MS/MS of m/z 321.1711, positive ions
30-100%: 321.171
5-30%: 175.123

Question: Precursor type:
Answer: [M+H]+
Question: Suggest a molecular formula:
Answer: C19H20N4O
Question: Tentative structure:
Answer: c1(C2CCCN(c3ncnc4c3CCC4)C2)nc2ccccc2o1
Question: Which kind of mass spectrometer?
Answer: Orbitrap ID-X
Question: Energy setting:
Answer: NCE 20%
